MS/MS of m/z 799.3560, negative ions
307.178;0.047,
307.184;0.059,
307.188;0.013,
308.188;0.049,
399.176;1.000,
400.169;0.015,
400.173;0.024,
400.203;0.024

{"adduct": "[2M-H]-", "formula": "C22H28N2O3S", "smiles": "CC(C)c1cccc(C(C)C)c1NC(=O)c1ccc(N2CCCS2(=O)=O)cc1", "instrument": "Bruker timsTOF Pro 2", "collision_energy": "stepped 20/40/60 eV", "ccs": "289.5"}
